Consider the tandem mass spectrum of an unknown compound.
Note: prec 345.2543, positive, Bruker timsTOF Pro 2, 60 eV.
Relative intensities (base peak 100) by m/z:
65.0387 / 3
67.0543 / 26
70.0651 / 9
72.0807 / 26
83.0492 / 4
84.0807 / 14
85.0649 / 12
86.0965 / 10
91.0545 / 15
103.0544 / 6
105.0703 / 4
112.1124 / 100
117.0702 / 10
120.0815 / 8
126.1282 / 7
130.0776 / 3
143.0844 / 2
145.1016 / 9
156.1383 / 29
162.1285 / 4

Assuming [M+H]+, subtracting the adduct gives 345.2543 - 1.0073 = 344.2470 Da for the neutral.
15 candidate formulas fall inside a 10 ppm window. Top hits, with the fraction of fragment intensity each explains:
C21H32N2O2 +1.9 ppm, 99%
C14H29FN8O +6.4 ppm, 91%
C17H28N8 +9.7 ppm, 84%
The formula C21H32N2O2 best accounts for the observed fragments, at +1.9 ppm and RDBE 7.
Fragment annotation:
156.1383 C9H18NO+, loss of C12H15NO
112.1124 C7H14N+, loss of C14H19NO2
91.0545 C7H7+, loss of C14H26N2O2; benzyl/tropylium
85.0649 C5H9O+, loss of C16H24N2O
84.0807 C5H10N+, loss of C16H23NO2
72.0807 C4H10N+, loss of C17H23NO2; valine immonium
67.0543 C5H7+, loss of C16H26N2O2
The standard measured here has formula C21H32N2O2 and structure CC(C)C(NC1CCOCC1)C(=O)N1CC(c2ccccc2)CC1C.
